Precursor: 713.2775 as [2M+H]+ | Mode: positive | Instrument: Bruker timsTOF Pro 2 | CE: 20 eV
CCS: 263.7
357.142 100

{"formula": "C17H19F3N2O3"}
